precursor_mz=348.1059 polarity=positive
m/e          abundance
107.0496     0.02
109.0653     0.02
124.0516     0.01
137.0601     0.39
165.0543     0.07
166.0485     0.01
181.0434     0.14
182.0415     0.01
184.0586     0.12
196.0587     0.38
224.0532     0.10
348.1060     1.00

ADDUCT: [M+H]+
FORMULA: C15H16F3NO5
FRAGMENTS: 196.0587 C7H9F3NO2+; 184.0586 C6H9F3NO2+; 137.0601 C8H9O2+
SMILES: c1(OC)cccc(OCC(=O)N2CCC(C(=O)O)(C(F)(F)F)C2)c1
NAME: 1-[2-(3-methoxyphenoxy)acetyl]-3-(trifluoromethyl)pyrrolidine-3-carboxylic acid
INSTRUMENT: Bruker timsTOF Pro 2
COLLISION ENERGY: 20 eV
CCS: 176.4
